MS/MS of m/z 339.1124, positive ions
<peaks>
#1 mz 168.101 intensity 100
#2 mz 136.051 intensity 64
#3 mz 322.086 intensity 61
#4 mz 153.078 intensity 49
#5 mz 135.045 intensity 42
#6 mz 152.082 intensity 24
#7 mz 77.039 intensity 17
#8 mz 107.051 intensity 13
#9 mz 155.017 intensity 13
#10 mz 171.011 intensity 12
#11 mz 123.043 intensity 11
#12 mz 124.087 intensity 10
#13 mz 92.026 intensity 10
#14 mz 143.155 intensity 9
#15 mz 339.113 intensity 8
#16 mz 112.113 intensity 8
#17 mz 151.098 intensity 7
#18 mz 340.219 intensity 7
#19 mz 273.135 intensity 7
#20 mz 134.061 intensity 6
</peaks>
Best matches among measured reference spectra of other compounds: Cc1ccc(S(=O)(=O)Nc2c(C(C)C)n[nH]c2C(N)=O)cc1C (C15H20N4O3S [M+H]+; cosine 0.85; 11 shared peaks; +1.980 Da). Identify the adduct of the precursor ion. [M+H]+. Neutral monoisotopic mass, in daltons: 338.1049. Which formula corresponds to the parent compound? C14H18N4O4S. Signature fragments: 77.039 = phenyl. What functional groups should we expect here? amide; methoxy; sulfonamide; benzene ring; pyrazole. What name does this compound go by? 4-(4-methoxybenzenesulfonamido)-3-(propan-2-yl)-1H-pyrazole-5-carboxamide. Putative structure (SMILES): COc1ccc(S(=O)(=O)Nc2c(C(C)C)n[nH]c2C(N)=O)cc1. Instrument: Bruker timsTOF Pro 2. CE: 20/40/60 eV combined. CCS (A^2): 171.9.
